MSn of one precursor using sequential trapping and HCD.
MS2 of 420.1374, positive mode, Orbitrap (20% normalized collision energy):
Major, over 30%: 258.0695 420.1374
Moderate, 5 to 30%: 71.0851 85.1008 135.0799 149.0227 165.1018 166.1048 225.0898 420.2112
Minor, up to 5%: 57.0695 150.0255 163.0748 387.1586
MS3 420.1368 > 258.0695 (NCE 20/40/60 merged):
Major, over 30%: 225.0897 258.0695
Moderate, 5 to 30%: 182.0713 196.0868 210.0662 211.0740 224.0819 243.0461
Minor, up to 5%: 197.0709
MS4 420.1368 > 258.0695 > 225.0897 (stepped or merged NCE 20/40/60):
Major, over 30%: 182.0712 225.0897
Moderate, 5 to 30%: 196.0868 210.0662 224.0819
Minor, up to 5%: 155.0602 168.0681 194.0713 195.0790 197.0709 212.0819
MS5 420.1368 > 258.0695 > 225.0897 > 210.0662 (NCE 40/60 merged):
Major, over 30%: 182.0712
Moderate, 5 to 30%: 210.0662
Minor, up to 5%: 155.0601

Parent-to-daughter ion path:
C23H22N3O3S+ -(C10H10O2)-> C13H12N3OS+ -(HS)-> C13H11N3O+ -(CH3)-> C12H8N3O+
Precursor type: [M+H]+. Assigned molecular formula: C23H21N3O3S. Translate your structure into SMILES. COc1cccc(CCC(=O)Nc2ccc3c(c2)Sc2ncccc2C(=O)N3C)c1. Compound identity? 3-(3-methoxyphenyl)-N-(6-methyl-5-oxo-5,6-dihydropyrido[2,3-b][1,5]benzothiazepin-9-yl)propanamide.
